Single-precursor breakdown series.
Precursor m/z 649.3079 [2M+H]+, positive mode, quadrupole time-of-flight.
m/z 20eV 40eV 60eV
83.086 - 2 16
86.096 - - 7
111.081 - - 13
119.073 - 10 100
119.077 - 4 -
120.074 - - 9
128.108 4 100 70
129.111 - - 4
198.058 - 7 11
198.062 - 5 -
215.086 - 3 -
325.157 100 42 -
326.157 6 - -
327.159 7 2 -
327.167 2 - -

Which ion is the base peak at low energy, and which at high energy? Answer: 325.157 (C16H25N2O3S+) and 119.073 (C8H9N+), respectively.
fragments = 325.157 C16H25N2O3S+; 198.058 C9H12NO2S+; 128.108 C7H14NO+; 119.073 C8H9N+; 111.081 C7H11O+; 83.086 C6H11+
formula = C16H24N2O3S
smiles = CC(NC(=O)CC(C)C1CC1)c1ccccc1NS(C)(=O)=O
